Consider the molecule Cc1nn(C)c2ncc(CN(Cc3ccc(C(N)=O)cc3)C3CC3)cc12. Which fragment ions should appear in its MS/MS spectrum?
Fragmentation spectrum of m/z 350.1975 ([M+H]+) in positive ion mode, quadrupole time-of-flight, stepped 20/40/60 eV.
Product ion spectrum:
350.198;42(C20H24N5O+) 333.171;54(C20H21N4O+) 200.118;10(C12H14N3+) 189.104;12 188.118;4 186.100;4 185.094;5 162.103;75(C9H12N3+)
160.087;100(C9H10N3+) 134.061;8(C8H8NO+) 106.065;16(C7H8N+)
Ion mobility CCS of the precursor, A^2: 176.6
